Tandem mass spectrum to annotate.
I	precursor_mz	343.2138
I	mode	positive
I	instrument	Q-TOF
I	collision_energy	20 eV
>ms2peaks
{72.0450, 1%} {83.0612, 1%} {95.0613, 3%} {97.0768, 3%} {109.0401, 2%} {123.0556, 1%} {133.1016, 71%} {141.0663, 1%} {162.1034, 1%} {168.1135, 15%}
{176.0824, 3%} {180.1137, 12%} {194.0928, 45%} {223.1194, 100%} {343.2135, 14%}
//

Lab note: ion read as [M+H]+, so M = 343.2138 - 1.0073 = 342.2065 Da.
Elemental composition C19H26N4O2 (+2.8 ppm, RDBE 9), picked from 33 formulas within 10 ppm.
Main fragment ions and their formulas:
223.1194 C10H15N4O2+, loss of C9H12
194.0928 C9H12N3O2+, loss of C10H15N
180.1137 C9H14N3O+, loss of C10H13NO
168.1135 C8H14N3O+, loss of C11H13NO
133.1016 C10H13+, loss of C9H14N4O2
Bond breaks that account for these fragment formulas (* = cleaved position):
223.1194 *CNC(=O)N1CCOC(c2ccnn2C)C1
194.0928 *C(=O)N1CCOC(c2ccnn2C)C1
168.1135 *N1CCOC(c2ccnn2C)C1
133.1016 *Cc1c(C)cc(C)cc1C
Everything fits c1(C)cc(C)c(CNC(=O)N2CCOC(c3ccnn3C)C2)c(C)c1, a C19H26N4O2 molecule.
